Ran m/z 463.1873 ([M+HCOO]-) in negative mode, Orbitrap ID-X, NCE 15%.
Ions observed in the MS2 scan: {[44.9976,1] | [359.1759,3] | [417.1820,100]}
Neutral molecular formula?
C25H26N2O4
Write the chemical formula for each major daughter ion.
417.1820 C25H25N2O4-; 359.1759 C23H23N2O2-
Identify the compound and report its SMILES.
CCOc1ccccc1NC(=O)c1cccc(NC(=O)COc2c(C)cccc2C)c1
